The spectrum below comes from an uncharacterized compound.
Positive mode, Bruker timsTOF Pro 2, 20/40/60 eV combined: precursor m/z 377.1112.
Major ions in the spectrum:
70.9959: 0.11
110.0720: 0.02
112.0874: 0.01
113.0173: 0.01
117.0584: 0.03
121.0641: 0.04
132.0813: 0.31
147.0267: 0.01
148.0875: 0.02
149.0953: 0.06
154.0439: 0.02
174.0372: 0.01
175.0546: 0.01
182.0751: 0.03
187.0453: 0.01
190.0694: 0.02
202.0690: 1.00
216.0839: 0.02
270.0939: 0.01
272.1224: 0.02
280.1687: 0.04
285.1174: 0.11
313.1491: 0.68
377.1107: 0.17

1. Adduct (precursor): [M+H]+
2. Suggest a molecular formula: C17H20N4O2S2
3. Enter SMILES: CCc1ccc(-c2nc(CS(=O)(=O)c3nnc(C)n3CC)cs2)cc1
